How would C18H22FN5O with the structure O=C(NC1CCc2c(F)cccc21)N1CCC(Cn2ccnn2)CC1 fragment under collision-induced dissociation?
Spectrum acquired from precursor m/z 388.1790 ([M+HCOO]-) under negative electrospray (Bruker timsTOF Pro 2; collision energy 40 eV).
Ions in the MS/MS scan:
Short (0-5%): 113.037	134.036	340.176 | Medium (5-30%): 95.029	137.108	176.051	133.044	342.173 | Tall (30-100%): 148.057
CCS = 191.4
